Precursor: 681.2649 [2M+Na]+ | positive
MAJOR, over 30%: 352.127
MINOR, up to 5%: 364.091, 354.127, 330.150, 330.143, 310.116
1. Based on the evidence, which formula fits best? C17H19N3O4
2. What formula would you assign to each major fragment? 352.127 C17H19N3NaO4+
3. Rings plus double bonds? 10
4. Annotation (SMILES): CC(=O)N1CCC(C)(c2nc(-c3ccc4c(c3)OCCO4)no2)C1
5. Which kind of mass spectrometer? Bruker timsTOF Pro 2
6. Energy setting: stepped 20/40/60 eV
7. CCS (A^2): 244.6
